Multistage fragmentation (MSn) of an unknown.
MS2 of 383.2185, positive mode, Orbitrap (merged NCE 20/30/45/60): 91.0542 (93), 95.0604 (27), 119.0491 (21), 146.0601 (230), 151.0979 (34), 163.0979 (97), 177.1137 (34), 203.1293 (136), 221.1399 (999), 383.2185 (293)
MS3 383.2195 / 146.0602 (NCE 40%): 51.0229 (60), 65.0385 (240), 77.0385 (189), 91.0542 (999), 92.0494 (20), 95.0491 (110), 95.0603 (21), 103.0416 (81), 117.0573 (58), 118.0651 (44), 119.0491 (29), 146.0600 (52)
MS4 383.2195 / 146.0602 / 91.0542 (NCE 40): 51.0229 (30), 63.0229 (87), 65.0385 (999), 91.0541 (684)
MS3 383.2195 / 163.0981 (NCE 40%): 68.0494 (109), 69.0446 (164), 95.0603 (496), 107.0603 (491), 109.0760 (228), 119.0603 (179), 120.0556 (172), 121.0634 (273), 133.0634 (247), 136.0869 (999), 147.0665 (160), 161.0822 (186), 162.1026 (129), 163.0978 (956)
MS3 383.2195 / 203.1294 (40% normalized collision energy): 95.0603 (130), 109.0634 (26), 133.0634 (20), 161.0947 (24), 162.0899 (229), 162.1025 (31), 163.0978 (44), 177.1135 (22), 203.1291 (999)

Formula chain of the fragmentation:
C20H27N6O2+, minus C11H19N5O gives C9H8NO+, minus C2HNO gives C7H7+
C20H27N6O2+, minus C12H16N2O2 gives C8H11N4+
C20H27N6O2+, minus C9H12N2O2 gives C11H15N4+
Adduct	[M+H]+
Formula	C20H26N6O2
Smiles	O(C)c1ccc(CNCC2CC(O)CN2c2cc(N(C)C)ncn2)cc1C#N
